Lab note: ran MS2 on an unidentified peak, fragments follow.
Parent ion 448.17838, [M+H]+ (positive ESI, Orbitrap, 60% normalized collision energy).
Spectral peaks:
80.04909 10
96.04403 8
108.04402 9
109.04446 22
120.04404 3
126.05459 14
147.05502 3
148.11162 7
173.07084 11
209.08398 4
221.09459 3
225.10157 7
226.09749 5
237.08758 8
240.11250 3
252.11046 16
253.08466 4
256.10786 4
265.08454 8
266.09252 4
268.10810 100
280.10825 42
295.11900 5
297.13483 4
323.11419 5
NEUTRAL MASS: 447.1707
FRAGMENTS: 323.11419 C17H15N4O3+; 295.11900 C16H15N4O2+; 280.10825 C16H14N3O2+; 268.10810 C15H14N3O2+; 226.09749 C13H12N3O+; 173.07084 C10H9N2O+; 109.04446 C7H6F+; 96.04403 C5H6NO+
FORMULA: C24H22FN5O3
GROUPS: methoxy; urea; benzene ring; pyrazole; pyrimidine; aryl fluoride
SMILES: COc1ccc(-c2cc3nc4c(c(=O)n3[nH]2)CN(C(=O)NCc2cccc(F)c2)CC4)cc1
